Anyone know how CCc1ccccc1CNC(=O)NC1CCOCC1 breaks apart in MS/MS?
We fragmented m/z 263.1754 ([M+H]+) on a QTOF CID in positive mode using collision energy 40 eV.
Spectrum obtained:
mz,intensity,formula
85.066,22,C5H9O+
91.056,41,C7H7+
102.092,19,C5H12NO+
103.055,8,C8H7+
104.063,6,C8H8+
115.055,6,C9H7+
117.071,33,C9H9+
119.086,100,C9H11+
CCS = 161.2
